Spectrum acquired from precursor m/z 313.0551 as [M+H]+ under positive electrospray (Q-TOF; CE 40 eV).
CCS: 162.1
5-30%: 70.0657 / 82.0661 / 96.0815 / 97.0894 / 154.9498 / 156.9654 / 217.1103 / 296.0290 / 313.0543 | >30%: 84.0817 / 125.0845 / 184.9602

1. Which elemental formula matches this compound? C13H17BrN2O2
2. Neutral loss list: H3N (ammonia) to 296.0290
3. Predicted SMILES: NCC1CCCN1C(=O)COc1cccc(Br)c1
